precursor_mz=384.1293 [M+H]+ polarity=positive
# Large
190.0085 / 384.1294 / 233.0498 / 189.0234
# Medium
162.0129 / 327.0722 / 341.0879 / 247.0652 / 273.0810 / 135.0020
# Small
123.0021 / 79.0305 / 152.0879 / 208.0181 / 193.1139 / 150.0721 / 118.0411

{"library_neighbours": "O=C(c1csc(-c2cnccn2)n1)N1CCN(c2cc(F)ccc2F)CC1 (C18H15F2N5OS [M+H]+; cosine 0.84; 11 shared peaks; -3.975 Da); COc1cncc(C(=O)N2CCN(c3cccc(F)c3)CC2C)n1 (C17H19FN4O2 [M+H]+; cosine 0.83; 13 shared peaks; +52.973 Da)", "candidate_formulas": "C19H18FN5OS (+1.1 ppm), C11H19F6N5OS (+1.5 ppm), C13H22F5NO4S (+8.0 ppm); 120 CHNOPSFCl formulas within 10 ppm", "formula": "C19H18FN5OS", "smiles": "CC1CN(c2ccccc2F)CCN1C(=O)c1csc(-c2cnccn2)n1", "instrument": "Bruker timsTOF Pro 2", "collision_energy": "20/40/60 eV combined", "ccs": "190.9"}
